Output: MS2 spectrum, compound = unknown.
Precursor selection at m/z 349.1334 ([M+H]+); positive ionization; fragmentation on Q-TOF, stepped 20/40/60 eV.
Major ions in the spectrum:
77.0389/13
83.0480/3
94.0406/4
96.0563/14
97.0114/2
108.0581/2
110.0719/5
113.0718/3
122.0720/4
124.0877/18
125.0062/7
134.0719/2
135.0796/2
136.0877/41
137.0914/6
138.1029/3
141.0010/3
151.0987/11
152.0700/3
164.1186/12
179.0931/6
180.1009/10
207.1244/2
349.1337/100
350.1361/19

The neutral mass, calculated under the [M+H]+ assumption, is 349.1334 - 1.0073 = 348.1261 Da.
Taking C16H20N4O3S from the 86 candidates at 10 ppm (+1.5 ppm error, RDBE 9).
Consistent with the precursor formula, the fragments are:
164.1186 C9H14N3+, loss of C7H7NO3S
151.0987 C7H11N4+, loss of C9H10O3S
136.0877 C7H10N3+, loss of C9H11NO3S
125.0062 C6H5OS+, loss of C10H16N4O2
124.0877 C6H10N3+, loss of C10H11NO3S
96.0563 C4H6N3+, loss of C12H15NO3S
77.0389 C6H5+, loss of C10H16N4O3S; phenyl
Here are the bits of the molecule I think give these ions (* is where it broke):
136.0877 *CCN(*)c1ccnn1CC
124.0877 *CN(*)c1ccnn1CC
77.0389 *c1ccccc1
The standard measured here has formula C16H20N4O3S and structure CCn1nccc1N1CCCC(NS(=O)(=O)c2ccccc2)C1=O.
